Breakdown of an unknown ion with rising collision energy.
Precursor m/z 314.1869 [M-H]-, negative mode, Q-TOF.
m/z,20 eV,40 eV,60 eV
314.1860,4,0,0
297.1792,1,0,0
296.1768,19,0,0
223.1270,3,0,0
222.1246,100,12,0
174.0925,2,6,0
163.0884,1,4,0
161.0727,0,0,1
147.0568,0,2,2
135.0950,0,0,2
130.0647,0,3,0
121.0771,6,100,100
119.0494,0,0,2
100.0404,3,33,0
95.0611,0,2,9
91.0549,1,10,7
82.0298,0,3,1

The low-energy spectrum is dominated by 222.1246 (C11H16N3O2-), the high-energy spectrum by 121.0771 (C7H9N2-).
{"fragments": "296.1768 C18H22N3O-, 222.1246 C11H16N3O2-, 121.0771 C7H9N2-, 100.0404 C4H6NO2-, 91.0549 C7H7-", "formula": "C18H25N3O2", "smiles": "Cc1n[nH]c(C)c1C(C)CC(=O)NCC(O)Cc1ccccc1"}
